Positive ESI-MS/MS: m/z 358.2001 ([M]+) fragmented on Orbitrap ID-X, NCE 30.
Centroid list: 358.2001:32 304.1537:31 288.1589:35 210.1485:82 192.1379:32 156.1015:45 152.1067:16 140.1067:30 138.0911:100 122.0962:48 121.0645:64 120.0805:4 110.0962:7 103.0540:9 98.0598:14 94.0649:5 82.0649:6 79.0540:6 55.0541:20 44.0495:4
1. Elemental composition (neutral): C21H28NO4+
2. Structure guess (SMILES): c1ccccc1C(CO)C(=O)OC1CC2C3OC3C(C1)[N+]2(C)CC1CC1
3. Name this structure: cimetropium
